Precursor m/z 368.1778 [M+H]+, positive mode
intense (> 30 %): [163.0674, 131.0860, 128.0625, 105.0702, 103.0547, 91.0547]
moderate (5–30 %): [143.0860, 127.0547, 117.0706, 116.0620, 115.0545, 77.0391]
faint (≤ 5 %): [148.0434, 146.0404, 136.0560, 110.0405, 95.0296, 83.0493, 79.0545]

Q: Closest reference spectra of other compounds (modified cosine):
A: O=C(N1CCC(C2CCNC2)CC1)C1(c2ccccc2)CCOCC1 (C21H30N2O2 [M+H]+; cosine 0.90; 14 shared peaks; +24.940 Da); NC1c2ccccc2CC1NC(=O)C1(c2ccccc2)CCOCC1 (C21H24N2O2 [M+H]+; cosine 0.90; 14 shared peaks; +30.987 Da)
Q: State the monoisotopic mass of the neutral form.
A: 367.1696
Q: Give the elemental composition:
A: C21H22FN3O2
Q: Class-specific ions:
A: 77.0391 = phenyl
Q: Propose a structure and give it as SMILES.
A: Cn1c(CNC(=O)C2(c3ccccc3)CCOCC2)nc2cc(F)ccc21
Q: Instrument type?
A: Bruker timsTOF Pro 2
Q: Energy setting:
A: 60 eV
Q: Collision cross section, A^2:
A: 185.9
